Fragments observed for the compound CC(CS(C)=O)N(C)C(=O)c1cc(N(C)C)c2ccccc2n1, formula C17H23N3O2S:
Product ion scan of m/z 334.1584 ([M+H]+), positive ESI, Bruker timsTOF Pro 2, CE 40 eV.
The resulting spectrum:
s (30-100%):
186.1158 [C12H14N2+]	171.0924 [C11H11N2+]	228.1505 [C14H18N3+]	270.1612 [C16H20N3O+]
m (5-30%):
199.1242 [C13H15N2+]	213.1396	185.1085 [C12H13N2+]	228.1139 [C13H14N3O+]
